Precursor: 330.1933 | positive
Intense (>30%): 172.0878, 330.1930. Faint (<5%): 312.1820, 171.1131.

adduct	[M+H]+
neutral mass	329.1852
candidate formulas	C11H29Cl2N7 (-0.4 ppm), C17H23N5O2 (+2.6 ppm), C13H29ClFN3O3 (-6.5 ppm); 26 CHNOPSFCl formulas within 10 ppm
formula	C17H23N5O2
precursor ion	C17H24N5O2+
smiles	Cn1cc(CN2CCCC(O)(CC(N)=O)C2)c(-c2cccnc2)n1
instrument	Bruker timsTOF Pro 2
collision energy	20 eV
ccs	172.7
